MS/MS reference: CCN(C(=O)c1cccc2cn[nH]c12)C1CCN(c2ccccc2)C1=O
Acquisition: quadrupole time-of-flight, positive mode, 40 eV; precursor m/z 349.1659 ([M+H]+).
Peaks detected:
>30%: 145.0409 | 5-30%: 90.0345 / 117.0457
